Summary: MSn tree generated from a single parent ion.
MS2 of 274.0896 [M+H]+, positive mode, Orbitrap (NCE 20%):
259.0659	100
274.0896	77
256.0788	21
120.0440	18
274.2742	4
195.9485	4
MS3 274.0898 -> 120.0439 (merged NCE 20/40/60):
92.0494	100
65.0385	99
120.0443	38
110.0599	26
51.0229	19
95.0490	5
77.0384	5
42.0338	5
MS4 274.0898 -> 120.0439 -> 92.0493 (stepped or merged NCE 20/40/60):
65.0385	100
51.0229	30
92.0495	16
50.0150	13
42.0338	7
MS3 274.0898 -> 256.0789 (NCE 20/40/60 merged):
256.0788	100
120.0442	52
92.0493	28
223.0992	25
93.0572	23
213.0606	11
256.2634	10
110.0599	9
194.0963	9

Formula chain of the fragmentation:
C15H16NO2S+ -(C8H10OS)-> C7H6NO+ -(CO)-> C6H6N+
C15H16NO2S+ -(H2O)-> C15H14NOS+
{"formula": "C15H15NO2S", "smiles": "Cc1ccc(C(=O)Cc2ccc([S+](C)[O-])cc2)cn1"}
